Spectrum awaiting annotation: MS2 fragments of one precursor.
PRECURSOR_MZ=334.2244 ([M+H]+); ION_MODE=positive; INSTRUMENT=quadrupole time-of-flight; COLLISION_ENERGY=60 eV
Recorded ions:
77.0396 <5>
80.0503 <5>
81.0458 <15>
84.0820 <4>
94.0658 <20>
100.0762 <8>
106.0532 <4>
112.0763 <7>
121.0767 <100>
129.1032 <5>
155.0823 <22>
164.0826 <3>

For [M+H]+ the neutral molecule weighs 334.2244 - 1.0073 = 333.2171.
Within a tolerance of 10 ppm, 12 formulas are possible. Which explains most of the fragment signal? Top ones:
C17H27N5O2 +1.9 ppm, 88%
C12H25F2N9 -8.9 ppm, 65%
C15H26F3N5 +9.3 ppm, 65%
Checked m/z 155.0823 again - fits C7H11N2O2+ under C17H27N5O2, nothing fits under C12H25F2N9.
Preferred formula C17H27N5O2 -- +1.9 ppm, RDBE 7, strongest fragment support.
Peak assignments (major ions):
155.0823 C7H11N2O2+, loss of C10H17N3
121.0767 C7H9N2+, loss of C10H19N3O2
112.0763 C6H10NO+, loss of C11H18N4O
100.0762 C5H10NO+, loss of C12H18N4O; methylene-morpholinium
94.0658 C6H8N+, loss of C11H20N4O2
81.0458 C4H5N2+, loss of C13H23N3O2
80.0503 C5H6N+, loss of C12H22N4O2
Here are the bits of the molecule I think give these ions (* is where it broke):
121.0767 *C1CCCn2nccc21
100.0762 *C(*)N1CCOCC1
81.0458 *Cn1nccc1*
80.0503 *C1CC(C)N(*)C1
Structure: CC1CC(N2CCOCC2)CN1C(=O)NC1CCCn2nccc21 (C17H27N5O2).
